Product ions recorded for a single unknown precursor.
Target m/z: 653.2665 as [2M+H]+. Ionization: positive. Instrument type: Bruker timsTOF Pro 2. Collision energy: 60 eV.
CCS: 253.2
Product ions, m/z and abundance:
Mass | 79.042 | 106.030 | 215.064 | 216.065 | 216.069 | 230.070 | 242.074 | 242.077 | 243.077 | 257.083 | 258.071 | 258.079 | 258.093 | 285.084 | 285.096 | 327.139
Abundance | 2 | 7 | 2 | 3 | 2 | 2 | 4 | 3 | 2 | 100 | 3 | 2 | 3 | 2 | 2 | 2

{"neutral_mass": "326.1291", "precursor_ion": "C32H31F2N12O2+", "formula": "C16H15FN6O", "rdbe": "12", "groups": "amide, benzene ring, pyridine, aryl fluoride", "smiles": "CC(C)n1nnnc1-c1ccc(NC(=O)c2cccnc2)cc1F", "name": "N-{3-fluoro-4-[1-(propan-2-yl)-1H-1,2,3,4-tetrazol-5-yl]phenyl}pyridine-3-carboxamide"}
